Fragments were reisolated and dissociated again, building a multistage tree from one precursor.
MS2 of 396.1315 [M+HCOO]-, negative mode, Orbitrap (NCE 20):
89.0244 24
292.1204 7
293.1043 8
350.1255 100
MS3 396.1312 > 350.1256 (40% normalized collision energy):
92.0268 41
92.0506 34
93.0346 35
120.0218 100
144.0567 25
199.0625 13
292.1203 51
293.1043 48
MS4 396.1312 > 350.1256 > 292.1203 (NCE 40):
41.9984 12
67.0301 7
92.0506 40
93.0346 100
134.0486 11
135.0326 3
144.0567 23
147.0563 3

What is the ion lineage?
C19H18N5O5- -(CH2O2)-> C18H16N5O3-
What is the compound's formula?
C18H17N5O3
Structure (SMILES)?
NC(=O)COc1ccc(C(=O)NCc2ccnc(-n3ccnc3)c2)cc1
